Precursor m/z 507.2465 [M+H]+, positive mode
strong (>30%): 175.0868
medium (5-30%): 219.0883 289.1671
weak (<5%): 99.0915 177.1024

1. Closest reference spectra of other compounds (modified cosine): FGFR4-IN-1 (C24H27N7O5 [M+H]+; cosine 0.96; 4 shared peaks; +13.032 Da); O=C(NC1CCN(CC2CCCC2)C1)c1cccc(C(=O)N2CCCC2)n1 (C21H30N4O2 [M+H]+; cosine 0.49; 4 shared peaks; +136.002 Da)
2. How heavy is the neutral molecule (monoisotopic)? 506.2390
3. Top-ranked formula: C25H30N8O4
4. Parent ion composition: C25H31N8O4+
5. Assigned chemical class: Organoheterocyclic compounds > Diazanaphthalenes > Naphthyridines
6. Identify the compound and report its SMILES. COCCNc1cc(NC(=O)N2CCCc3cc(CN4CCN(C)CC4=O)c(C=O)nc32)ncc1C#N
7. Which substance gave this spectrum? Roblitinib
8. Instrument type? Orbitrap ID-X
9. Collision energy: NCE 30
